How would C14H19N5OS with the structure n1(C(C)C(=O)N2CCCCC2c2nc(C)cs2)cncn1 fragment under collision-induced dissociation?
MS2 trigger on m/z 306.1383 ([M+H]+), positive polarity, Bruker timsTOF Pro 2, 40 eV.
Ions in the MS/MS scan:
{"peaks": [[70.0652, 239, "C4H8N+"], [84.0809, 360, "C5H10N+"], [96.0562, 175, "C4H6N3+"], [96.0813, 88, "C6H10N+"], [100.0220, 251, "C4H6NS+"], [110.0970, 221, "C7H12N+"], [112.0223, 282, "C5H6NS+"], [126.0378, 288, "C6H8NS+"], [137.0297, 103, "C7H7NS+"], [138.0376, 276, "C7H8NS+"], [139.0448, 226, "C7H9NS+"], [140.0527, 123, "C7H10NS+"], [151.0454, 80, "C8H9NS+"], [152.0531, 78, "C8H10NS+"], [153.0602, 80, "C8H11NS+"], [164.0529, 131, "C9H10NS+"], [166.0691, 999, "C9H12NS+"], [168.0483, 84], [193.0801, 407, "C10H13N2S+"], [237.1063, 112, "C12H17N2OS+"]]}
